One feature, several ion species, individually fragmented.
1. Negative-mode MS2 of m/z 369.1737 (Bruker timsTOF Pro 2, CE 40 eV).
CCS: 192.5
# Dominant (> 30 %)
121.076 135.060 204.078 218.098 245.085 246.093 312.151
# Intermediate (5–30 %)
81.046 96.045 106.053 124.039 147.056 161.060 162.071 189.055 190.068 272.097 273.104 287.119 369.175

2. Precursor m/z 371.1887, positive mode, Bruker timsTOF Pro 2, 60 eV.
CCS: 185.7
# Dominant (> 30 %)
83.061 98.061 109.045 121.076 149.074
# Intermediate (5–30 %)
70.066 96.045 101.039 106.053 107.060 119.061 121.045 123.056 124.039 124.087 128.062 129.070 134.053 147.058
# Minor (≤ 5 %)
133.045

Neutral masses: 370.1810 from 369.1737 as [M-H]-; 370.1814 from 371.1887 as [M+H]+.
{"formula": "C20H23FN4O2", "fragments": "from the [M+H]+ precursor, 121.076 C7H9N2+; 119.061 C7H7N2+; 109.045 C7H6F+; 98.061 C5H8NO+; 83.061 C4H7N2+", "smiles": "CN1C(=O)CC(C(=O)NCC2(c3cccc(F)c3)CC2)C1c1nccn1C"}
